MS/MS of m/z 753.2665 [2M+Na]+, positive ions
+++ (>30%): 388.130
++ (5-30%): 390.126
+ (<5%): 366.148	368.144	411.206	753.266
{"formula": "C19H24ClNO4", "instrument": "Bruker timsTOF Pro 2", "collision_energy": "20 eV", "ccs": "278.7"}
